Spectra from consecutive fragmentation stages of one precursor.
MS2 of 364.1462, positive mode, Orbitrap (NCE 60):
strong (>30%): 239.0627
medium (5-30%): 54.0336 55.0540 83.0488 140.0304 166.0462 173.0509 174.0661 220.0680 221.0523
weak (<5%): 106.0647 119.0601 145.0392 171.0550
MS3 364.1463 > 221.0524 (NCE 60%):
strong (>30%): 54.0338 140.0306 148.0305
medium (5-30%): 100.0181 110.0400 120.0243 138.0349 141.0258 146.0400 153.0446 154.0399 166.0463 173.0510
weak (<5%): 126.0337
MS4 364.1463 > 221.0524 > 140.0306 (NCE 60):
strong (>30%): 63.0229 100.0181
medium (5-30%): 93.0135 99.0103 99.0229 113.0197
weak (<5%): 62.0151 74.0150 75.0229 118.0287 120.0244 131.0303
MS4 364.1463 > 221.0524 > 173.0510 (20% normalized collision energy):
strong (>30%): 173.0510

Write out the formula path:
C18H20F2N3O3+ -(C7H13NO2)-> C11H7F2N2O+ -(CHFO)-> C10H6FN2+
adduct	[M+H]+
formula	C18H19F2N3O3
smiles	Cc1cn(-c2c(F)cccc2F)nc1C(=O)N1CCOCC12CCOC2
